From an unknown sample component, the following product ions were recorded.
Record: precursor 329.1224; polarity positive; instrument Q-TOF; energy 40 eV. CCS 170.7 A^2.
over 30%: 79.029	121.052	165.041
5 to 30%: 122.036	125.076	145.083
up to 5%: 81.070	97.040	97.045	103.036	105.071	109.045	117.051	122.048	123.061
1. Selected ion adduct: [M+H]+
2. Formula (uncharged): C14H15F3N4O2
3. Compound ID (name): 3-(pyrimidin-2-yl)-4-{[4-(trifluoromethyl)cyclohexyl]methyl}-4,5-dihydro-1,2,4-oxadiazol-5-one
4. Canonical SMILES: O=c1onc(-c2ncccn2)n1CC1CCC(C(F)(F)F)CC1
